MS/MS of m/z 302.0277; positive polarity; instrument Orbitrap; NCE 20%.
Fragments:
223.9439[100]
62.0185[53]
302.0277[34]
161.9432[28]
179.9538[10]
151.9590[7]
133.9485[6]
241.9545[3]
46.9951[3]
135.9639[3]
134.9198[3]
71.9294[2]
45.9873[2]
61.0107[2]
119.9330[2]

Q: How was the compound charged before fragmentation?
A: [M]+
Q: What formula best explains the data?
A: C15H11ClN2OS
Q: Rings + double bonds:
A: 11
